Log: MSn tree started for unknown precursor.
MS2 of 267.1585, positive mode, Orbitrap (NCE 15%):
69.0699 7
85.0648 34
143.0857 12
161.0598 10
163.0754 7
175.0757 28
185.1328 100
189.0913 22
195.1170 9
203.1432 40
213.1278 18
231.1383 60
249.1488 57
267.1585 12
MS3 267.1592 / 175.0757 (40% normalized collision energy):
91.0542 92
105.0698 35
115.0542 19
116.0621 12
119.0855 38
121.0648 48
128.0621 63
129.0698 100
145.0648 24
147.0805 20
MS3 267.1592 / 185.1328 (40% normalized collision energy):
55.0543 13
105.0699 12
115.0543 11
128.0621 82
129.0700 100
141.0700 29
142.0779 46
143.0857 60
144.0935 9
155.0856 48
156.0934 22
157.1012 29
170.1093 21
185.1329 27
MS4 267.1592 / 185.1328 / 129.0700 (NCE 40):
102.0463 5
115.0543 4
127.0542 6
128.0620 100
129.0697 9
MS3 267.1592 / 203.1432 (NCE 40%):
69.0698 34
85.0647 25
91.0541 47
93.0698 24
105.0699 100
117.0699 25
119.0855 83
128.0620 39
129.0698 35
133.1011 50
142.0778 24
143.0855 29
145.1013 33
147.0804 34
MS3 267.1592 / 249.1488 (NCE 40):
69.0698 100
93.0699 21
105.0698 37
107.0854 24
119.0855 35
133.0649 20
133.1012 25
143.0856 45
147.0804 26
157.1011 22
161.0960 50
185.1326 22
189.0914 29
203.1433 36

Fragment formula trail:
C15H23O4+, minus C4H12O2 gives C11H11O2+
C15H23O4+, minus CH6O4 gives C14H17+, minus C4H8 gives C10H9+
C15H23O4+, minus CH4O3 gives C14H19O+
C15H23O4+, minus H2O gives C15H21O3+
ADDUCT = [M+H]+
FORMULA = C15H22O4
CLASS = Lipids and lipid-like molecules > Prenol lipids > Terpene lactones
NP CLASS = Terpenoids; Sesquiterpenoids
SMILES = C=C1C(=O)OC2CC(C)=C(C(C)CCCO)C(O)C12
NAME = britannilactone
MAIN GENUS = Pentanema
